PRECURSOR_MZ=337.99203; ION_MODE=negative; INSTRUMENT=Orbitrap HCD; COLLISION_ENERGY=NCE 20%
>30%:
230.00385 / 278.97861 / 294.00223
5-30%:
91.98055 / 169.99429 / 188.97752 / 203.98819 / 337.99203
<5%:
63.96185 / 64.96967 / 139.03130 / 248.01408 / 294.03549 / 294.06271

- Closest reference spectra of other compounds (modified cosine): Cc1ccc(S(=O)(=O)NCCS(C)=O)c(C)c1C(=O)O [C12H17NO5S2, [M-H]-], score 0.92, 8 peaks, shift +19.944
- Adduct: [M-H]-
- Which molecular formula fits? C11H14ClNO5S2
- Major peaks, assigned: 294.00223 C10H13ClNO3S2-, 278.97861 C9H10ClNO3S2-, 230.00385 C9H9ClNO2S-, 203.98819 C7H7ClNO2S-, 188.97752 C7H6ClO2S-, 169.99429 C3H8NO3S2-, 91.98055 CH2NO2S-, 64.96967 HO2S-
- Substructures: carboxylic acid, sulfonamide, benzene ring, aryl chloride
- Which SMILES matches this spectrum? Cc1c(C(=O)O)cc(Cl)cc1S(=O)(=O)NCC[S+](C)[O-]
- So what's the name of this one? 5-chloro-3-[(2-methanesulfinylethyl)sulfamoyl]-2-methylbenzoic acid
